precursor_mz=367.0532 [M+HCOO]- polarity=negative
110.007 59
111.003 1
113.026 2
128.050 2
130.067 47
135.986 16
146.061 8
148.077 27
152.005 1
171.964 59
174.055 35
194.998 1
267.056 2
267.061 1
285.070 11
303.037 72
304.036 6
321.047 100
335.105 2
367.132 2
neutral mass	322.0543
formula	C15H15ClN2O2S
fragments	321.047 C15H14ClN2O2S-; 303.037 C15H12ClN2OS-; 171.964 C6H3ClNOS-; 130.067 C9H8N-; 110.007 C5H4NS-
groups	alcohol, urea, benzene ring, thiophene, aryl chloride
smiles	c1cc(Cl)sc1CNC(=O)NC1c2ccccc2CC1O
instrument	Bruker timsTOF Pro 2
collision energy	20/40/60 eV combined
ccs	186.2
